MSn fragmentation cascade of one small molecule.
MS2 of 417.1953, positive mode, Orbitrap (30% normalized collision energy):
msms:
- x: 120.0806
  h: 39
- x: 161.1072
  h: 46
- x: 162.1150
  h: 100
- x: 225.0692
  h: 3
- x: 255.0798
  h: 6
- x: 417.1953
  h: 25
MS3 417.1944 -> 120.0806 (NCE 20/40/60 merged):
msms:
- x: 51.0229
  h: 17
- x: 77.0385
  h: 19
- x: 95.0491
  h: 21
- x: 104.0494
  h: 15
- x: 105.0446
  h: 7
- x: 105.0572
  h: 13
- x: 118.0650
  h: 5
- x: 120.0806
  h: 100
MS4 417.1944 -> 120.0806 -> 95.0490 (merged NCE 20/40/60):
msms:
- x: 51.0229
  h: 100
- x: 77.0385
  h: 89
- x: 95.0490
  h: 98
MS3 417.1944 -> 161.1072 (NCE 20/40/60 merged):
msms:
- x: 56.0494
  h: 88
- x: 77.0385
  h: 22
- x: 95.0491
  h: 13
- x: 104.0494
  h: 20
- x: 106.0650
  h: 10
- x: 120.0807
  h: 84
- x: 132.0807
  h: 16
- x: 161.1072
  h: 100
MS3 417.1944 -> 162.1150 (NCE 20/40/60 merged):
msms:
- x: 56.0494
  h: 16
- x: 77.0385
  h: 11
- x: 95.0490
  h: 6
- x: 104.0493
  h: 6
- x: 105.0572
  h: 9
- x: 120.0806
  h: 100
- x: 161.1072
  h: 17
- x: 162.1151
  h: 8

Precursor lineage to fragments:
C21H29N4O3S+ -(C13H19N3O3S)-> C8H10N+
C21H29N4O3S+ -(C11H16N2O3S)-> C10H13N2+
C21H29N4O3S+ -(C11H15N2O3S)-> C10H14N2+
adduct: [M+H]+
formula: C21H28N4O3S
name: 2-(2-METHYLPROPYL)-7-[(4-PHENYLPIPERAZIN-1-YL)SULFONYL]-1H,2H,3H,4H-PYRROLO[1,2-A]PYRAZIN-1-ONE
smiles: O=C1c2cc(S(=O)(=O)N3CCN(c4ccccc4)CC3)cn2CCN1CC(C)C
